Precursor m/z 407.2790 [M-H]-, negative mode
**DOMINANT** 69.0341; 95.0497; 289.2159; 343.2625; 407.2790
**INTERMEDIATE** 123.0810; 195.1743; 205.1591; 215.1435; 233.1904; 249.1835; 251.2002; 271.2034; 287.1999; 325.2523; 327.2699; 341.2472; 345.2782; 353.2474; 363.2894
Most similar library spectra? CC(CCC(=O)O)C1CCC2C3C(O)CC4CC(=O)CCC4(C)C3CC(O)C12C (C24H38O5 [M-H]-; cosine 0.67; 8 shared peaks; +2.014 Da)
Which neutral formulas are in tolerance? C22H42F2O2S (-2.6 ppm), C24H40O5 (-3.2 ppm), C20H36N6O3 (+3.4 ppm); 14 CHNOPSFCl formulas within 5 ppm
What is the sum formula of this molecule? C24H40O5
Which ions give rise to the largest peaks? 343.2625 C23H35O2-; 289.2159 C19H29O2-; 69.0341 C4H5O-
What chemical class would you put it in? Bile acids, alcohols and derivatives
Natural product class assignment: Terpenoids > Steroids > Cholane steroids
In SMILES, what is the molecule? CC(CCC(=O)O)C1CCC2C3C(O)CC4CC(O)CCC4(C)C3CC(O)C12C
Which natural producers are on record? Homo sapiens, Caenorhabditis elegans
Which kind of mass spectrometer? Orbitrap ID-X
Which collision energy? NCE 60%
